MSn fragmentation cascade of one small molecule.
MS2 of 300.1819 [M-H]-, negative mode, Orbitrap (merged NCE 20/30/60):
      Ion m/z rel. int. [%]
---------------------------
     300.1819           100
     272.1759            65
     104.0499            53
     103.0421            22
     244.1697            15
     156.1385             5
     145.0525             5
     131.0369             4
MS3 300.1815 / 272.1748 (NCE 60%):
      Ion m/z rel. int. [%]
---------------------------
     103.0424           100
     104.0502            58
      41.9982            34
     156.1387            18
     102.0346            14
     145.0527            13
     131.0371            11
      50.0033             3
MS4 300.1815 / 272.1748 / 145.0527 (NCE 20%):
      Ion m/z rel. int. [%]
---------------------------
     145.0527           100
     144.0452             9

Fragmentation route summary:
C16H22N5O-, minus N2 gives C16H22N3O-
{"formula": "C16H23N5O", "smiles": "CC(CC(=O)Nc1ccccc1-c1nn[nH]n1)CC(C)(C)C"}
